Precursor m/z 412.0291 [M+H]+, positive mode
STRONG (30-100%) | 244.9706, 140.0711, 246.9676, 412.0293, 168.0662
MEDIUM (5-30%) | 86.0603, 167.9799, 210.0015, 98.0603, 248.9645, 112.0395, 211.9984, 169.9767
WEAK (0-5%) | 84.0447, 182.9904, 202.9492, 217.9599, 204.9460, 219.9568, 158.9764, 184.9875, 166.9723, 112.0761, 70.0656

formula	C17H15Cl2N3O3S
smiles	O=C(CCCN1C(=O)CCC1=O)Nc1nc(-c2cc(Cl)ccc2Cl)cs1
instrument	Bruker timsTOF Pro 2
collision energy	stepped 20/40/60 eV
ccs	194.5
